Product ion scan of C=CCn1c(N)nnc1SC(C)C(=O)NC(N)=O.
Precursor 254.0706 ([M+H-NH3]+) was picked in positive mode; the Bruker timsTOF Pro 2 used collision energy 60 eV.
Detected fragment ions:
69.045 8
81.046 20
84.986 13
85.051 9
87.002 6
99.002 74
111.067 13
113.017 17
116.016 30
123.067 32
129.024 11
141.024 100
CCS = 150.7
